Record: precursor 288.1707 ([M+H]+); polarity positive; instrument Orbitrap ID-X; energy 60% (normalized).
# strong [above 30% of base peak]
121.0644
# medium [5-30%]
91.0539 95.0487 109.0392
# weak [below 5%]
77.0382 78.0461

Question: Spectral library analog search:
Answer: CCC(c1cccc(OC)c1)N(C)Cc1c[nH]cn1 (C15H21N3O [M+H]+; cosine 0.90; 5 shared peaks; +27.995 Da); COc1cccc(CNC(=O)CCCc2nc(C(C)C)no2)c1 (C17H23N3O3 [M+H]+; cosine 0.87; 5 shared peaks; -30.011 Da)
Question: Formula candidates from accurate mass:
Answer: C16H21N3O2 (+0.2 ppm), C7H23FN7O2P (-0.2 ppm), C8H23ClFN7O (-0.8 ppm), C11H24F3N3S (-3.1 ppm), C11H22ClN7 (+3.1 ppm); 9 CHNOPSFCl formulas within 5 ppm
Question: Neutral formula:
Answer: C16H21N3O2
Question: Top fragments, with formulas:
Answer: 121.0644 C8H9O+, 109.0392 C5H5N2O+, 95.0487 C6H7O+, 91.0539 C7H7+, 78.0461 C6H6+
Question: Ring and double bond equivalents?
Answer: 8
Question: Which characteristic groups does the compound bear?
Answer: amide, methoxy, benzene ring, pyrazole
Question: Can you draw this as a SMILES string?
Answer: COc1ccc(CNC(=O)c2cnn(C(C)C)c2C)cc1
